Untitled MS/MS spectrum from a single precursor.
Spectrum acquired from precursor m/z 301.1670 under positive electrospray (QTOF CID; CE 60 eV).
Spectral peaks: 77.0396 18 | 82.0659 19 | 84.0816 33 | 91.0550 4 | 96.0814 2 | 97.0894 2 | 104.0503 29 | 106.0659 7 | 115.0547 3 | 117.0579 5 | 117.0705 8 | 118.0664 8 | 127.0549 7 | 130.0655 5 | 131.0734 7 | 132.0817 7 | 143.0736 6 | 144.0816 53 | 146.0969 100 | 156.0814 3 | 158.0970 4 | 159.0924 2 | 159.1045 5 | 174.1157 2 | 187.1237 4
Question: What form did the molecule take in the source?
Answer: [M+H]+
Question: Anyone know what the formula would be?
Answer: C16H20N4O2
Question: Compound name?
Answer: 3-{methyl[(5-methyl-1,3,4-oxadiazol-2-yl)methyl]amino}-1-phenylpiperidin-2-one
Question: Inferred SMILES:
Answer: C(c1nnc(C)o1)N(C)C1CCCN(c2ccccc2)C1=O
